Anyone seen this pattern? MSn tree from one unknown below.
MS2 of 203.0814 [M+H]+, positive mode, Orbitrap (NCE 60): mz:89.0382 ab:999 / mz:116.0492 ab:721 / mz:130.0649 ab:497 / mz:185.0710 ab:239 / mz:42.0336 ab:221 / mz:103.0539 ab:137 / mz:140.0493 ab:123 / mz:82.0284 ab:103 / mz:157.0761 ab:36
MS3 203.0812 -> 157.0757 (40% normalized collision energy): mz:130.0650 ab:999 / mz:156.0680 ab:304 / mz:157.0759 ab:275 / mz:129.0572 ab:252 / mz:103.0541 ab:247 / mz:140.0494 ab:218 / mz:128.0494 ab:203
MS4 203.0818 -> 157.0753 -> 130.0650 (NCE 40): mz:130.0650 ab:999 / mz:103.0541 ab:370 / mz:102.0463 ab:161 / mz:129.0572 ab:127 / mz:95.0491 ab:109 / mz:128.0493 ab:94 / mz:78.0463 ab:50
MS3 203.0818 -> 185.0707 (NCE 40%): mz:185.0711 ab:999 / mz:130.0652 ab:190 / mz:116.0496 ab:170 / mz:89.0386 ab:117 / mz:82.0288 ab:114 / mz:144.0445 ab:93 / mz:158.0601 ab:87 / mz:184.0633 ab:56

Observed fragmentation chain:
C11H11N2O2+ -(CH2O2)-> C10H9N2+ -(CHN)-> C9H8N+
C11H11N2O2+ -(H2O)-> C11H9N2O+
From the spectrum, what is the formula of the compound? C11H10N2O2. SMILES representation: n1c(C)ccn1-c1ccccc1C(=O)O.
